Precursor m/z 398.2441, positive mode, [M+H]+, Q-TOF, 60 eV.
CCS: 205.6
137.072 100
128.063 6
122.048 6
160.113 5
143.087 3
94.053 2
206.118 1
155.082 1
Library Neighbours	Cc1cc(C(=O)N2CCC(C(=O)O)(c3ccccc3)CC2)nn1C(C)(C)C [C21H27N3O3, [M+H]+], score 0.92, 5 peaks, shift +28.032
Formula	C23H31N3O3
Fragments	160.113 C11H14N+; 143.087 C11H11+; 137.072 C7H9N2O+; 128.063 C10H8+
Smiles	CC(C)c1cc(C(=O)N2CCC(C(=O)O)(c3ccccc3)CC2)nn1C(C)(C)C
